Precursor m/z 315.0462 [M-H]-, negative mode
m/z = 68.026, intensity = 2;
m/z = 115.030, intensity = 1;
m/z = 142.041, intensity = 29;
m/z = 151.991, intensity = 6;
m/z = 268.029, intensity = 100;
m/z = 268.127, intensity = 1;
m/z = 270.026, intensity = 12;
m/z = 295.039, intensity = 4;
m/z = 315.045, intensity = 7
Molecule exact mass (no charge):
316.0527
Candidate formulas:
C8H9F5N6S (+1.6 ppm), C15H10ClFN4O (+2.4 ppm), C16H5FN6O (+8.2 ppm); 80 CHNOPSFCl formulas within 10 ppm
Give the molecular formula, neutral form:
C15H10ClFN4O
Fragmentation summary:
295.039 C15H8ClN4O-; 151.991 C7H3ClNO-; 142.041 C8H4N3-
RDBE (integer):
12
Can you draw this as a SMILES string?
O=C(Nc1ccc(Cl)cc1F)c1ccc(-n2cncn2)cc1
Instrument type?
Bruker timsTOF Pro 2
Collision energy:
20/40/60 eV combined
Collision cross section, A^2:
171.2
